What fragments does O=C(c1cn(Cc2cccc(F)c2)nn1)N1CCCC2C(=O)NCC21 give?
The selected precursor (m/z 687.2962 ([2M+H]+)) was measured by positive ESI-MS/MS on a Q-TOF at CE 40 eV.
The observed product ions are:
big peaks [30-100%]: m/z 178.066	344.152 [C17H19FN5O2+]
mid-size peaks [5-30%]: m/z 190.103	316.146
small peaks [0-5%]: m/z 204.051 [C8H6N5O2+]
